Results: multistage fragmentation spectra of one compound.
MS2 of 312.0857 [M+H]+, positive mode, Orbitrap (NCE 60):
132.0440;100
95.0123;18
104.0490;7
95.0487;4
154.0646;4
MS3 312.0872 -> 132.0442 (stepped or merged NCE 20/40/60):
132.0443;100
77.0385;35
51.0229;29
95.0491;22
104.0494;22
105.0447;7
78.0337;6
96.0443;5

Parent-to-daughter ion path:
C17H14NO5+ -(C9H8O4)-> C8H6NO+
- Chemical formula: C17H13NO5
- Compound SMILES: O=C(Nc1ccccc1COC(=O)c1ccco1)c1ccco1
